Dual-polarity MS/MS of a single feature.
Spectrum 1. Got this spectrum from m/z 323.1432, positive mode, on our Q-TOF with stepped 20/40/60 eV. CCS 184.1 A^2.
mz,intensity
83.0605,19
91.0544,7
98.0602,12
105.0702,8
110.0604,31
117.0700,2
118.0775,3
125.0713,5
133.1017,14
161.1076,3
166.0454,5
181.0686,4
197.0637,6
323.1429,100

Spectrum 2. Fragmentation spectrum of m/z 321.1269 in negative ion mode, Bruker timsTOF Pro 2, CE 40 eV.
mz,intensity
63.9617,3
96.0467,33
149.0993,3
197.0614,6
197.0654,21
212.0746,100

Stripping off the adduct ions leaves 322.1359 from 323.1432 as [M+H]+, 322.1342 from 321.1269 as [M-H]-.
Question: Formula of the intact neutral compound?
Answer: C16H22N2O3S
Question: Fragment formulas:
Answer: from the [M+H]+ precursor, 197.0637 C10H13O2S+; 133.1017 C10H13+; 110.0604 C6H8NO+; 98.0602 C5H8NO+; 83.0605 C4H7N2+
Question: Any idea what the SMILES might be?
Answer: Cc1nc(C)c(CNS(=O)(=O)c2ccc(C(C)(C)C)cc2)o1
Question: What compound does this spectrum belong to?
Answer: 4-tert-butyl-N-[(2,4-dimethyl-1,3-oxazol-5-yl)methyl]benzene-1-sulfonamide
